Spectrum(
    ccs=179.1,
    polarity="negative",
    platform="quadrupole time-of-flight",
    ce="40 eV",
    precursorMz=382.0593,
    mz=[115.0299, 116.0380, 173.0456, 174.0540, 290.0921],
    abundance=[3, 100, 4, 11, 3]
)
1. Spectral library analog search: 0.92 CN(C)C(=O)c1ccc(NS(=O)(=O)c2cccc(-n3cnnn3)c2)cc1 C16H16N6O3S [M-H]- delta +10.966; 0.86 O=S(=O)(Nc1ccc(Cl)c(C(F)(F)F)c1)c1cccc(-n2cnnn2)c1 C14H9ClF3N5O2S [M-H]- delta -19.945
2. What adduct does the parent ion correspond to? [M-H]-
3. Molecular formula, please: C15H12F3N5O2S
4. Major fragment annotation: 174.0540 C8H7F3N-
5. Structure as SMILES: Cc1ccc(NS(=O)(=O)c2cccc(-n3cnnn3)c2)cc1C(F)(F)F
